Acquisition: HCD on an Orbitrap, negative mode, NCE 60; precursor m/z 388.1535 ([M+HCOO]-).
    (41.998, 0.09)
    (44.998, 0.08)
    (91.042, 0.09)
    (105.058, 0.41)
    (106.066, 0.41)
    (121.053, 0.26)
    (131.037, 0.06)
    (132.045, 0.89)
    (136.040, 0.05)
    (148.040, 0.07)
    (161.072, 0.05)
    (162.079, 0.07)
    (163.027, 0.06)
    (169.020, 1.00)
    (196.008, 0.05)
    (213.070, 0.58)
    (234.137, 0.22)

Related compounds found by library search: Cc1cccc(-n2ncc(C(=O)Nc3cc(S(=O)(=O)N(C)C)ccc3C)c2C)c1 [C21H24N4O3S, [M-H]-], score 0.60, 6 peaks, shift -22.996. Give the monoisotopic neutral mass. 343.1566. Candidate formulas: C21H20F3N (+1.5 ppm), C13H24F3N3O2S (+3.4 ppm), C15H25N3O4S (-3.7 ppm), C18H27ClFNS (+4.7 ppm); 25 CHNOPSFCl formulas within 5 ppm. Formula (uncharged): C15H25N3O4S. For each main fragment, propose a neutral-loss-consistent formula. 213.070 C9H13N2O2S-; 169.020 C7H7NO2S-; 132.045 C8H6NO-. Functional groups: methoxy; sulfonamide; urea; benzene ring. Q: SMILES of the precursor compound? COCCCN(C)C(=O)Nc1ccc(S(=O)(=O)N(C)C)c(C)c1.
